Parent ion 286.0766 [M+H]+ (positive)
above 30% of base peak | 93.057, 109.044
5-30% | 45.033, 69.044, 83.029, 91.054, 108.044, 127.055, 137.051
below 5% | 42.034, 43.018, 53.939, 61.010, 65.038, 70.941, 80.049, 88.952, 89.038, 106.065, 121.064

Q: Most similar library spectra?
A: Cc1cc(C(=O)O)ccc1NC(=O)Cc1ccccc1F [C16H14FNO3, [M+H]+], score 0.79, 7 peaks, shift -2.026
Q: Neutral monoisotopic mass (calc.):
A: 285.0696
Q: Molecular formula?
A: C10H12FN5O2S
Q: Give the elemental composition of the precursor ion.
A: C10H13FN5O2S+
Q: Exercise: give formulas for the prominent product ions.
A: 109.044 C7H6F+, 91.054 C7H7+
Q: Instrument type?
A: Orbitrap ID-X
Q: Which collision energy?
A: NCE 60
